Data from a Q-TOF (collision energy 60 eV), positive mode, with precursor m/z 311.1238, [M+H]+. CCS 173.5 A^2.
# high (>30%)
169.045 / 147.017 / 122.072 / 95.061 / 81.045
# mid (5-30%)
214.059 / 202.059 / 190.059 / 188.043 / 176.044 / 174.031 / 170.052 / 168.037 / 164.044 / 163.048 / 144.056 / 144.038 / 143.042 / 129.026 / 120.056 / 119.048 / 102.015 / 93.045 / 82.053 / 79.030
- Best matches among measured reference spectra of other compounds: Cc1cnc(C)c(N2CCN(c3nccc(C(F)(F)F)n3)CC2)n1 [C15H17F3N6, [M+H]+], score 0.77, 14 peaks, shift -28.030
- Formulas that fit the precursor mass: C15H22N2OS2 (-2.7 ppm), C13H13F3N6 (+3.7 ppm), C8H16F2N8OS (+9.5 ppm); 45 CHNOPSFCl formulas within 10 ppm
- Assigned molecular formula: C13H13F3N6
- Can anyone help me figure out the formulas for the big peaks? 190.059 C7H7F3N3+, 188.043 C7H5F3N3+, 147.017 C5H2F3N2+, 144.056 C8H6N3+, 122.072 C6H8N3+, 82.053 C4H6N2+, 81.045 C4H5N2+, 79.030 C4H3N2+
- SMILES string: FC(F)(F)c1ccnc(N2CCN(c3cnccn3)CC2)n1
